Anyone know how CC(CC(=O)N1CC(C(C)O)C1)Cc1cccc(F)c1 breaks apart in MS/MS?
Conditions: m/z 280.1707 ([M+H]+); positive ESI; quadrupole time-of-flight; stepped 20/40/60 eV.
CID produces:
109.0451 999
280.1716 732
102.0918 362
179.0874 121
83.0293 82
161.0764 69
146.0532 61
84.0809 60
CCS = 163.5
